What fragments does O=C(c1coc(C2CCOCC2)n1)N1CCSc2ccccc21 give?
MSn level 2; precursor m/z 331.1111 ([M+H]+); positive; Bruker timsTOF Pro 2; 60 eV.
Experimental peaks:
tall [>30%]: 67.0545 [C5H7+], 77.0393 [C6H5+], 79.0557 [C6H7+], 93.0578 [C6H7N+], 94.0661 [C6H8N+], 106.0656 [C7H8N+], 122.0605 [C7H8NO+], 150.0552 [C8H8NO2+], 152.0710 [C8H10NO2+]. medium [5-30%]: 80.0501 [C5H6N+], 120.0451 [C7H6NO+], 134.0609 [C8H8NO+].
